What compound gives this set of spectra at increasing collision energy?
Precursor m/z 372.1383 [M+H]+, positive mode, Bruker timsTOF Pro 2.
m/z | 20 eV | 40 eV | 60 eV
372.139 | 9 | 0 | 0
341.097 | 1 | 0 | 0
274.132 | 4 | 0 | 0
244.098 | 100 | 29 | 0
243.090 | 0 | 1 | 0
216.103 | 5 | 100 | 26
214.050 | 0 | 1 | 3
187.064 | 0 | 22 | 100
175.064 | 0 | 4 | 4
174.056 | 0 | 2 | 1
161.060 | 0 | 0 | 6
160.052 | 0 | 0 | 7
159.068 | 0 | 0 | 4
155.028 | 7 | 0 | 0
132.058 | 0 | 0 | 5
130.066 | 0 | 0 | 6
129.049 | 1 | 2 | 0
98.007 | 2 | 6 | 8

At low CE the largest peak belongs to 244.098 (C14H14NO3+); by high CE, 187.064 (C11H9NO2+) is largest.
fragments	244.098 C14H14NO3+, 216.103 C13H14NO2+, 187.064 C11H9NO2+
formula	C19H21N3O3S
smiles	CCOc1cc2c(c3[nH]c(C(=O)N(C)Cc4cscn4)cc13)OC(C)C2
